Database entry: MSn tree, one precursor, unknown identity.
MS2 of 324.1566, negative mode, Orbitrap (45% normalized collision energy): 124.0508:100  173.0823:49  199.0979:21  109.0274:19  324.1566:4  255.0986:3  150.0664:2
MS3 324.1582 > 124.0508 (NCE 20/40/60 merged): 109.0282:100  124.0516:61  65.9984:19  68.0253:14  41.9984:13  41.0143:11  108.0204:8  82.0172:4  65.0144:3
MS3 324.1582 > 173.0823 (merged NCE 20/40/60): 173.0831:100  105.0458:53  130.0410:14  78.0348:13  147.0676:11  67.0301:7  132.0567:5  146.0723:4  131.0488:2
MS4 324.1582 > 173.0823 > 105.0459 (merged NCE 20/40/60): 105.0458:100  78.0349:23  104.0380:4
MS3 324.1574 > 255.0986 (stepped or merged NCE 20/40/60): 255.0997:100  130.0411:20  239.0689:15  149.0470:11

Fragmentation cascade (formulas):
C16H18N7O- -(C11H12N4)-> C5H6N3O-
C16H18N7O- -(C7H9N3O)-> C9H9N4- -(C3H4N2)-> C6H5N2-
ADDUCT: [M-H]-
FORMULA: C16H19N7O
SMILES: c12cc(C)[nH]c1c(N1CCN(c3cc(OC)ncn3)CC1)ncn2
